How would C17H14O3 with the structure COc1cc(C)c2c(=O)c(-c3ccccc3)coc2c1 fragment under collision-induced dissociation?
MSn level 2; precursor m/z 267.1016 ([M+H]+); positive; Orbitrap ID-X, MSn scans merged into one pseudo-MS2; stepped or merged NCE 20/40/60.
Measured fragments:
m/z|Intensität
65.0386|0.110
91.0542|0.265
121.0284|0.125
152.0621|0.252
165.0548|0.156
165.0700|0.436
167.0856|0.323
181.0650|0.146
196.0884|0.217
223.0757|1.000
224.0835|0.294
267.1020|0.692
